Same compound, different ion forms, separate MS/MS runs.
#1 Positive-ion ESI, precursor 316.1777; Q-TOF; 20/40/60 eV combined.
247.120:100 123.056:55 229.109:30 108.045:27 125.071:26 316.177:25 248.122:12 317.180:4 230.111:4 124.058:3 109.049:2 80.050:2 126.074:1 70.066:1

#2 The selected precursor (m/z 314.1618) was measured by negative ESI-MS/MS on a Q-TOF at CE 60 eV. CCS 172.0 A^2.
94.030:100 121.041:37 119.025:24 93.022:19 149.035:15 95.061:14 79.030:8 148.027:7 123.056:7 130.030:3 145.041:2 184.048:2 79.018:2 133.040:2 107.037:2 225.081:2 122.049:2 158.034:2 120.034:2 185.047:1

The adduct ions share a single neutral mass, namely 315.1704 from 316.1777 as [M+H]+, 315.1691 from 314.1618 as [M-H]-.
FORMULA: C16H21N5O2
FRAGMENTS: from the [M+H]+ precursor, 247.120 C12H15N4O2+, 229.109 C12H13N4O+, 125.071 C6H9N2O+, 123.056 C6H7N2O+, 108.045 C6H6NO+
SMILES: Cc1n[nH]c(C(=O)NCc2cc(OC3CCNC3)ccn2)c1C
